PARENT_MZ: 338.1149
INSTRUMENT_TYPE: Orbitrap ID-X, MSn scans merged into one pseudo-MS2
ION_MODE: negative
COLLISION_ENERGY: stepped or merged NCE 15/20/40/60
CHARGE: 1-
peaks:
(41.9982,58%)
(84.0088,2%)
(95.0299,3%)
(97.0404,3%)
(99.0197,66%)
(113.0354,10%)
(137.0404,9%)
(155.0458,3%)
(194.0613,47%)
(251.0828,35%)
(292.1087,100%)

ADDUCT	[M+HCOO]-
NEUTRAL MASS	293.1176
FORMULA	C14H16FN3O3
FRAGMENTS	137.0404 C8H6FO-; 113.0354 C4H5N2O2-; 41.9982 CNO-
SMILES	Cc1nocc1NC(=O)NCC(C)(O)c1ccc(F)cc1
